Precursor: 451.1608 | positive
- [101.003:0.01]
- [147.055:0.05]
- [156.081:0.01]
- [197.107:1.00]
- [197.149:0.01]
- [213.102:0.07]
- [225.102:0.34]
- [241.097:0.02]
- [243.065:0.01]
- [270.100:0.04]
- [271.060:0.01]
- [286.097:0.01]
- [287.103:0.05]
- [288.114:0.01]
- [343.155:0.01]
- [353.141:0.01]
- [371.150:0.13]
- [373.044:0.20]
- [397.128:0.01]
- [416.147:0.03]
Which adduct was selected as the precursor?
[M+H]+
Neutral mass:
450.1539
Formulas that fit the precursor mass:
C15H23F5N4O6 (-0.6 ppm), C23H22N4O6 (-0.9 ppm), C19H18F4N8O (-1.0 ppm), C14H30ClF2N6O2PS (-2.2 ppm); 131 CHNOPSFCl formulas within 5 ppm
What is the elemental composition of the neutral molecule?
C23H22N4O6
Tentative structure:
CC1(C)C(=O)N2c3ccccc3C(O)(CC(C(=O)O)n3cnc4ccccc4c3=O)C2N1O
Instrument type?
Orbitrap ID-X
Collision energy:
NCE 20%
